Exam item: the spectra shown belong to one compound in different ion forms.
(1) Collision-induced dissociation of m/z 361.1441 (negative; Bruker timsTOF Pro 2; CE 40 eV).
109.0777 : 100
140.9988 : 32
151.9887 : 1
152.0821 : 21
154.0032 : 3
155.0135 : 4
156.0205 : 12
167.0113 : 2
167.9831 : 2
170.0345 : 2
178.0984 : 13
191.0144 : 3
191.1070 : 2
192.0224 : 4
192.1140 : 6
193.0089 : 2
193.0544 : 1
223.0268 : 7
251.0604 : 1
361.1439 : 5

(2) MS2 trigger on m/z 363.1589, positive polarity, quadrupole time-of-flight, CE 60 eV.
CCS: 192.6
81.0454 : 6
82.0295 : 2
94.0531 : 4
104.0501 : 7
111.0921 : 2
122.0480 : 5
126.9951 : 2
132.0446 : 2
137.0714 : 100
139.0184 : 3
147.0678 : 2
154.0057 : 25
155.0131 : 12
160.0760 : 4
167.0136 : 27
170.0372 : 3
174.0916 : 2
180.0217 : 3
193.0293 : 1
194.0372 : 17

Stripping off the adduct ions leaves 362.1514 from 361.1441 as [M-H]-; 362.1516 from 363.1589 as [M+H]+.
Which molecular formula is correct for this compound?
C18H23ClN4O2
Interpreted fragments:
from the [M-H]- precursor, 192.1140 C10H14N3O-; 192.0224 C10H7ClNO-; 178.0984 C9H12N3O-; 152.0821 C7H10N3O-; 109.0777 C6H9N2-
Proposed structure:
CCc1cc(C(=O)NC2CCN(c3cc(Cl)ccc3OC)C2)n(C)n1
